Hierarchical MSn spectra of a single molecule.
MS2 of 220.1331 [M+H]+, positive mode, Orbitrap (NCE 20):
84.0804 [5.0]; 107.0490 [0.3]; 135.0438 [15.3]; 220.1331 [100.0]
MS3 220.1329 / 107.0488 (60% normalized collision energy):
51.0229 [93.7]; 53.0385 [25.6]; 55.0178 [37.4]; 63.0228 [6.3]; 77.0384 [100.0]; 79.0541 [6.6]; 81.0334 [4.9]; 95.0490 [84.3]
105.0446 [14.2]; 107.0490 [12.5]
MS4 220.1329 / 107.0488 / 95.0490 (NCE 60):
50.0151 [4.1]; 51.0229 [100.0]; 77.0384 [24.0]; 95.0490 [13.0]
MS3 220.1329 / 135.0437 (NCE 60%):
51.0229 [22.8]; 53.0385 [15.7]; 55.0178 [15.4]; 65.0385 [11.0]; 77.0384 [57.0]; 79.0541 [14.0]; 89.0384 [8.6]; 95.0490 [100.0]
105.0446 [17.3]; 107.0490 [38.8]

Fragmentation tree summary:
C13H18NO2+, minus C6H11NO gives C7H7O+, minus C gives C6H7O+
C13H18NO2+, minus C5H11N gives C8H7O2+
formula: C13H17NO2
smiles: O=C(O)c1ccc(CN2CCCCC2)cc1
